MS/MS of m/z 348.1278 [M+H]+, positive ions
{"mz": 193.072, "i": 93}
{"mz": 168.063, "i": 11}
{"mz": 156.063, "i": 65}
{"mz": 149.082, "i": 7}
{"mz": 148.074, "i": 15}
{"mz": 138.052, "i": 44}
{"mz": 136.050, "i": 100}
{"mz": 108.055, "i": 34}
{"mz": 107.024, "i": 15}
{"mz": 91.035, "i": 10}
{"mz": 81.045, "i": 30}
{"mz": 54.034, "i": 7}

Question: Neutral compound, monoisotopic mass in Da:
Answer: 347.1205
Question: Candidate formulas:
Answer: C13H16F3N5O3 (0.0 ppm), C11H18F5N5S (+0.6 ppm), C13H24F3NO2S2 (+1.3 ppm), C16H18FN5OS (-3.1 ppm), C10H17N7O7 (+4.5 ppm); 35 CHNOPSFCl formulas within 5 ppm
Question: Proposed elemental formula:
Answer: C13H16F3N5O3
Question: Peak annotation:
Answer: 193.072 C8H9N4O2+; 156.063 C5H9F3NO+; 138.052 C5H7F3N+
Question: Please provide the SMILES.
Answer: Cn1c(=O)c2[nH]c(CN3CCC(O)(C(F)(F)F)C3)nc2n(C)c1=O
Question: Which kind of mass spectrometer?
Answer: Orbitrap ID-X
Question: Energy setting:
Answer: 60% (normalized)
